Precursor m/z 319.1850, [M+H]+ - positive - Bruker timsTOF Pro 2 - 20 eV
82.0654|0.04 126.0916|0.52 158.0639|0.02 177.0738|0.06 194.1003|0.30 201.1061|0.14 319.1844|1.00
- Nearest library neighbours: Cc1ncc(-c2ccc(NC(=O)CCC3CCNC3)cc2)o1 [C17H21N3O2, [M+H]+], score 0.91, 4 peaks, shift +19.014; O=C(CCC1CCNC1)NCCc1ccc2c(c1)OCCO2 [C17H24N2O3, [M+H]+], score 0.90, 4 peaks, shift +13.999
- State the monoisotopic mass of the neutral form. 318.1766
- Formulas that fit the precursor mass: C18H26N2OS (+3.6 ppm), C10H22N8O4 (+4.2 ppm), C14H26N2O6 (-4.3 ppm), C16H28FO3P (+5.4 ppm); 26 CHNOPSFCl formulas within 10 ppm
- Elemental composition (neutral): C18H26N2OS
- Which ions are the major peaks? 201.1061 C9H17N2OS+, 194.1003 C11H16NS+, 177.0738 C11H13S+, 126.0916 C7H12NO+, 82.0654 C5H8N+
- Unsaturation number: 7
- Annotated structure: CC1SCCN(C(=O)CC2CCNCC2)C1c1ccccc1
